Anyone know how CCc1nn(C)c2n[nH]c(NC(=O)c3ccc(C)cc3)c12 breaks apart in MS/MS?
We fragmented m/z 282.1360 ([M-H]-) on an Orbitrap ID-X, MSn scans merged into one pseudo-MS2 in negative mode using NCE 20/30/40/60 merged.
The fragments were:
s [over 30%]: 64.0192 65.0144 119.0364 [C5H3N4-] 134.0598 [C6H6N4-] 149.0831 [C7H9N4-] 282.1360 [C15H16N5O-] | m [5 to 30%]: 41.0143 41.9982 [CNO-] 105.0333 [C5H3N3-] 120.0442 [C5H4N4-] 120.0567 [C6H6N3-] 135.0676 [C6H7N4-] 160.0185 | w [up to 5%]: 79.0301 90.0098 104.0255 [C5H2N3-] 120.0204
